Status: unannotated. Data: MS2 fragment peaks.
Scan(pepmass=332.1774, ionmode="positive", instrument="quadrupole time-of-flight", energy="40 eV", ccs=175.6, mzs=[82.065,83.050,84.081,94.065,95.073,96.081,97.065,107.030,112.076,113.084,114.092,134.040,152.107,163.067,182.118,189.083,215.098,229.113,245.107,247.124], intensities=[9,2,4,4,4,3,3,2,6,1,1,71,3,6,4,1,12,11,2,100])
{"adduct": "[M+H]+", "formula": "C18H22FN3O2", "smiles": "N#Cc1ccc(F)c(CN2CCC(C(O)C(=O)NC3CC3)CC2)c1", "name": "2-{1-[(5-cyano-2-fluorophenyl)methyl]piperidin-4-yl}-N-cyclopropyl-2-hydroxyacetamide"}
